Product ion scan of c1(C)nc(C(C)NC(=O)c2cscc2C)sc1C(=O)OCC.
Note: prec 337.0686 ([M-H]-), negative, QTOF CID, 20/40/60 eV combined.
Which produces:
MZ  abundance
70.997  0.03
81.975  0.09
95.990  0.11
98.007  0.08
123.987  0.14
170.028  1.00
229.044  0.02
239.049  0.02
276.003  0.18
322.042  0.03
337.069  0.61
CCS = 184.7
